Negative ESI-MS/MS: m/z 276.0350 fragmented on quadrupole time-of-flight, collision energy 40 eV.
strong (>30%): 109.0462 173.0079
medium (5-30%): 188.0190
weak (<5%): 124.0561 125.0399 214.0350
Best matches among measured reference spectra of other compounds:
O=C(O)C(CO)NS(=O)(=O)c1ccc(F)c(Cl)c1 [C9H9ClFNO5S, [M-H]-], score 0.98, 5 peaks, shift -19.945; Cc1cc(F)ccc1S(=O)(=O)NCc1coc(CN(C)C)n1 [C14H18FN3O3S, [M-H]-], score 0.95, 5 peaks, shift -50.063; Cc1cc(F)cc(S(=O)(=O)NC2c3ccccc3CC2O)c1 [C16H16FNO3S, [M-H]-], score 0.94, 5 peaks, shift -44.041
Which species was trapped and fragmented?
[M-H]-
Which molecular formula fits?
C10H12FNO5S
Assign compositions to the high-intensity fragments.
188.0190 C7H7FNO2S-, 173.0079 C7H6FO2S-, 109.0462 C7H6F-
Detected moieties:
carboxylic acid, alcohol, sulfonamide, benzene ring, aryl fluoride
Assigned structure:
Cc1cc(S(=O)(=O)NC(CO)C(=O)O)ccc1F
